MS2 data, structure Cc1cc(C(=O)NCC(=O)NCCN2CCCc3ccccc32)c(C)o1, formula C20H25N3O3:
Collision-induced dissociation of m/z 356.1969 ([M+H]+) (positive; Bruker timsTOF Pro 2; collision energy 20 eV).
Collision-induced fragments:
strong (>30%): 123.0446 [C7H7O2+] 177.1394 [C11H17N2+] 223.1086 [C11H15N2O3+] 356.1974 [C20H26N3O3+]
medium (5-30%): 160.1129 [C11H14N+] 180.0662 [C9H10NO3+]
weak (<5%): 146.0973 [C10H12N+] 152.0709 [C8H10NO2+] 205.0978 [C11H13N2O2+] 338.1866 [C20H24N3O2+]
